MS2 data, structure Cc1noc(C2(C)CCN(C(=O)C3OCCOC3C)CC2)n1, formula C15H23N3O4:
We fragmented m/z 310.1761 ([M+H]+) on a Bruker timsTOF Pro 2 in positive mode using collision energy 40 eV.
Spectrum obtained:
69.045 / 4
81.070 / 7
87.044 / 5
96.045 / 5
96.082 / 11
98.097 / 15
101.060 / 100
108.081 / 6
126.092 / 5
136.113 / 17
164.107 / 7
165.103 / 15
182.129 / 44
198.150 / 4
208.108 / 16
248.140 / 5
